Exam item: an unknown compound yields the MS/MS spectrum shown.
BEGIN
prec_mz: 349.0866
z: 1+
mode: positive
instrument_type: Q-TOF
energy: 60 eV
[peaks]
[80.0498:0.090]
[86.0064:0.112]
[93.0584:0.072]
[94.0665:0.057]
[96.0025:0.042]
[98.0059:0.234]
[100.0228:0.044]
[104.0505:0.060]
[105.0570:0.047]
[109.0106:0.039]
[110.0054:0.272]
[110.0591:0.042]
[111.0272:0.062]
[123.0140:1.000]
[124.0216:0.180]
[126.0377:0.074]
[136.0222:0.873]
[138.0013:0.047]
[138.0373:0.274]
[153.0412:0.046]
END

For [M+H]+ the neutral molecule weighs 349.0866 - 1.0073 = 348.0793.
Formula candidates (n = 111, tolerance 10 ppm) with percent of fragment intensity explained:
C9H13F5N6OS +0.4 ppm, 100%
C13H17FN2O6S +0.5 ppm, 100%
C16H16N2O5S +3.8 ppm, 97%
Both C16H16N2O5S and C9H13F5N6OS annotate the same product ions, yet the formula is C16H16N2O5S (+3.8 ppm, RDBE 10).
Fragment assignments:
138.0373 C7H8NS+, loss of C9H9NO5
136.0222 C7H6NS+, loss of C9H11NO5
126.0377 C6H8NS+, loss of C10H9NO5
124.0216 C6H6NS+, loss of C10H11NO5
123.0140 C6H5NS+, loss of C10H12NO5
110.0054 C5H4NS+, loss of C11H13NO5
98.0059 C4H4NS+, loss of C12H13NO5
93.0584 C6H7N+, loss of C10H10NO5S
86.0064 C3H4NS+, loss of C13H13NO5
Pieces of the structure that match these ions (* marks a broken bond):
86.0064 *c1cnc(*)s1
This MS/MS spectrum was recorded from COc1cc(C(=O)O)ccc1NC(=O)c1cnc(C2CCCO2)s1, which has the formula C16H16N2O5S.
